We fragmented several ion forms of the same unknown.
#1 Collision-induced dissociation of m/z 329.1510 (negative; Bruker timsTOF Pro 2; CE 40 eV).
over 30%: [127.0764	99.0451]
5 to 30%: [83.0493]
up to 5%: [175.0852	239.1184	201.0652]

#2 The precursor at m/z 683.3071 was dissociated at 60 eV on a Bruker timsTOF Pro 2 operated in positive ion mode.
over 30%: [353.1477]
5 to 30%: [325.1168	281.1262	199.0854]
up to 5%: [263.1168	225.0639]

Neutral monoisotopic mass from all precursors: 330.1583 from 329.1510 as [M-H]-, 330.1589 from 683.3071 as [2M+Na]+.
1. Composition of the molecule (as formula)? C18H22N2O4
2. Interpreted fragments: from the [2M+Na]+ precursor, 353.1477 C18H22N2NaO4+, 325.1168 C16H18N2NaO4+, 281.1262 C15H18N2NaO2+, 199.0854 C12H11N2O+
3. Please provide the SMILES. CCOC(=O)C1(C(=O)Nc2cccc(N3CCCC3=O)c2)CCC1
